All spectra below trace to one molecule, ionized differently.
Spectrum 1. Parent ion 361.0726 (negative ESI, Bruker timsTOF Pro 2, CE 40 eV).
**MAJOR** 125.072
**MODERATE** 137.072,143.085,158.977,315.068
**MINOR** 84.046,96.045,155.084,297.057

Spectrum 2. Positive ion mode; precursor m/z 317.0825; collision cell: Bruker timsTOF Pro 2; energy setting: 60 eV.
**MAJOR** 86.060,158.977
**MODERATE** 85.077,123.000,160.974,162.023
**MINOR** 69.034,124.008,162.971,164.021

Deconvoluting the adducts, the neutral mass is 316.0744 from 361.0726 as [M+HCOO]-; 316.0752 from 317.0825 as [M+H]+.
Question: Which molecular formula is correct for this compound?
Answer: C14H18Cl2N2O2
Question: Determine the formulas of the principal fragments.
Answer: from the [M+H]+ precursor, 162.023 C10H7Cl+, 158.977 C7H5Cl2+, 123.000 C7H4Cl+, 86.060 C4H8NO+, 85.077 C4H9N2+
Question: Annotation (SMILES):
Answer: NC(=O)CCCNC(=O)CCCc1ccc(Cl)c(Cl)c1
